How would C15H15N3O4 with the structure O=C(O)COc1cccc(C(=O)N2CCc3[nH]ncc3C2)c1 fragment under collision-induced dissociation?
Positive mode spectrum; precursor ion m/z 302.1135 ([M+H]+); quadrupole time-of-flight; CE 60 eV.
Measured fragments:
peak_list <- data.frame(masses = c(179.048, 179.037, 151.040, 133.029, 121.029, 109.029, 107.013, 105.034, 95.049, 92.026, 81.034, 80.050, 77.039, 75.023, 74.015, 67.054, 65.039, 64.031, 63.023),
  heights = c(2, 16, 28, 2, 45, 80, 18, 39, 10, 100, 54, 10, 76, 36, 4, 4, 21, 3, 9))
